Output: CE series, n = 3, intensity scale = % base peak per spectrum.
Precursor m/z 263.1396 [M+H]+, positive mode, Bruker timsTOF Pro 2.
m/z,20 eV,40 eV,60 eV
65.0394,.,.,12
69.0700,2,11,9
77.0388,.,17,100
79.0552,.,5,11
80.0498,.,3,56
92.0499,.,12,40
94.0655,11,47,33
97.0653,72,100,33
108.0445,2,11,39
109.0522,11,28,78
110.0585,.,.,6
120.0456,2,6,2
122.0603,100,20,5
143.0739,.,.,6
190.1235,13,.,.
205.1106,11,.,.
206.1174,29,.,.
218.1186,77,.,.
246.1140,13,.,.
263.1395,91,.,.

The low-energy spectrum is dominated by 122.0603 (C7H8NO+), the high-energy spectrum by 77.0388 (C6H5+).
Question: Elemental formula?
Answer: C14H18N2O3
Question: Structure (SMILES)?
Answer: CC1(C)CC1C(=O)Nc1ccc(OCC(N)=O)cc1
Question: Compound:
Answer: (1S)-N-[4-(carbamoylmethoxy)phenyl]-2,2-dimethylcyclopropane-1-carboxamide
